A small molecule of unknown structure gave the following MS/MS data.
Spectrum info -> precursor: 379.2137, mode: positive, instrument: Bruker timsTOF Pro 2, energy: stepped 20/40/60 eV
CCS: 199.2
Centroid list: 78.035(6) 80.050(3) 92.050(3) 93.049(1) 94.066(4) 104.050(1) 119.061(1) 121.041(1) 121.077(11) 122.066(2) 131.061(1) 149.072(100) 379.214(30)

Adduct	[M+H]+
Precursor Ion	C22H27N4O2+
Formula	C22H26N4O2
Groups	amide; methoxy; aniline nitrogen; benzene ring; pyridine; indole; piperidine
Smiles	COc1ccc2[nH]cc(C3CCN(C(=O)c4cccnc4N(C)C)CC3)c2c1
